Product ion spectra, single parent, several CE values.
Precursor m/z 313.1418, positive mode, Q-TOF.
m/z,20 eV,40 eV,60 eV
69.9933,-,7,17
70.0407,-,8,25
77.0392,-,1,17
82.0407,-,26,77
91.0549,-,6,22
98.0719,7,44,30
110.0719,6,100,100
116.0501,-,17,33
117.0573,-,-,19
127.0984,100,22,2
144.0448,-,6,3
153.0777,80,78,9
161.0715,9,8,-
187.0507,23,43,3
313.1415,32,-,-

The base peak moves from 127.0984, C5H11N4+, at the lowest energy to 110.0719, C5H8N3+, at the highest.
Fragmented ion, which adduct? [M+H]+
Provide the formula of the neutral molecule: C15H16N6O2
Suggested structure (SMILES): CCn1cnnc1CNC(=O)Nc1cc(-c2ccccc2)on1
